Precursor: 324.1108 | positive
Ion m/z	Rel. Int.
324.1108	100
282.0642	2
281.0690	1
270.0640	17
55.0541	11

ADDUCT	[M+H]+
CANDIDATE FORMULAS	C15H18ClN3O3 (-0.5 ppm), C10H19Cl2N7O (+2.2 ppm), C14H10FN9 (-2.5 ppm); 27 CHNOPSFCl formulas within 5 ppm
FORMULA	C15H18ClN3O3
FRAGMENTS	270.0640 C11H13ClN3O3+; 55.0541 C4H7+
SMILES	C1(CN2CCN(C(=O)c3ccc([N+](=O)[O-])cc3Cl)CC2)CC1
INSTRUMENT	Orbitrap ID-X
COLLISION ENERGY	NCE 15%
